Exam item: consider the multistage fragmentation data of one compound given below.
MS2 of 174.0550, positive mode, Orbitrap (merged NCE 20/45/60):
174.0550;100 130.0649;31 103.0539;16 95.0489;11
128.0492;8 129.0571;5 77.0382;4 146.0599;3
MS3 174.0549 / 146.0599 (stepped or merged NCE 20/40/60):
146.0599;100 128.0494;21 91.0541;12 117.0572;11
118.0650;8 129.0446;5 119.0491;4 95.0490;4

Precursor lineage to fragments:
C10H8NO2+, minus CO gives C9H8NO+
- Adduct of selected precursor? [M+H]+
- Proposed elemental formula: C10H7NO2
- Write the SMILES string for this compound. O=C(O)c1cccc2ncccc12
- Which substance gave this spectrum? Quinoline-5-carboxylic acid
